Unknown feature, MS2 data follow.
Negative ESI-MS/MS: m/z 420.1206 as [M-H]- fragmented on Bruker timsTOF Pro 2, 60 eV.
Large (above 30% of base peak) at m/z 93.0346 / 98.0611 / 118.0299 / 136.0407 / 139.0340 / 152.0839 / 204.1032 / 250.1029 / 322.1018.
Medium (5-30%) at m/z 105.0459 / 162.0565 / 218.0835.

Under [M-H]-, neutral M equals 420.1206 + 1.0073 = 421.1279 Da.
Formula: C20H21F2N3O3S, +1.7 ppm, RDBE 11 (one of 185 candidates at 10 ppm).
Taking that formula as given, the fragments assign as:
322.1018 C18H16N3OS-, loss of C2H4F2O2
204.1032 C12H14NO2-, loss of C8H6F2N2OS
162.0565 C9H8NO2-, loss of C11H12F2N2OS
139.0340 C6H7N2S-, loss of C14H13F2NO3
136.0407 C7H6NO2-, loss of C13H14F2N2OS
118.0299 C7H4NO-, loss of C13H16F2N2O2S
105.0459 C6H5N2-, loss of C14H15F2NO3S
98.0611 C5H8NO-, loss of C15H12F2N2O2S
93.0346 C6H5O-, loss of C14H15F2N3O2S
Annotated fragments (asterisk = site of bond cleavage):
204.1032 *Oc1ccccc1C(=O)N1CCCC(*)C1
139.0340 *Nc1nc(C2CC2)cs1
136.0407 *C(=O)C1CCCN(C(*)=O)C1
93.0346 *Oc1ccccc1*
Everything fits O=C(Nc1nc(C2CC2)cs1)C1CCCN(C(=O)c2ccccc2OC(F)F)C1, a C20H21F2N3O3S molecule.
